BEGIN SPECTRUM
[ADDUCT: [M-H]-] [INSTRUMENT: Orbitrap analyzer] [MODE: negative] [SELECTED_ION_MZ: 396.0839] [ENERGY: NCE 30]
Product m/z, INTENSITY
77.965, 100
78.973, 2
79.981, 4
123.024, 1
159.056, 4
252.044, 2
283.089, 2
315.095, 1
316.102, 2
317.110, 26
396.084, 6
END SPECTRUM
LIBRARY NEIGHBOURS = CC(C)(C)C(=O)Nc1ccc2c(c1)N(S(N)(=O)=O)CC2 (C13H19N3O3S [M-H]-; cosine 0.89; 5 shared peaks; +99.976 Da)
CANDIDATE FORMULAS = C17H17F2N3O4S (+1.0 ppm), C20H11N7O3 (-2.9 ppm), C10H21ClFN3O10 (+3.1 ppm), C14H16ClF4N5O2 (-4.3 ppm), C17H21Cl2N5S (+4.3 ppm); 88 CHNOPSFCl formulas within 5 ppm
FORMULA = C17H17F2N3O4S
FRAGMENTS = 317.110 C17H15F2N2O2-; 159.056 C9H7N2O-; 79.981 H2NO2S-; 77.965 NO2S-
RDBE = 10
SMILES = COc1ccc(C(F)(F)C(=O)Nc2ccc3c(c2)N(S(N)(=O)=O)CC3)cc1
